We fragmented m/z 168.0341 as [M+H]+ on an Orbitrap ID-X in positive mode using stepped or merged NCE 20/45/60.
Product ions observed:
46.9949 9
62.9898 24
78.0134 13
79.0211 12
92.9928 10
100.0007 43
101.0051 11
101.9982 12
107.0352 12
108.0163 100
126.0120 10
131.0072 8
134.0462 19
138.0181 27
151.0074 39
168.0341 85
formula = C5H5N5S
class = Purines and purine derivatives
np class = Alkaloids > Pseudoalkaloids
smiles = Nc1nc(S)c2[nH]cnc2n1
name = 6-Thioguanine
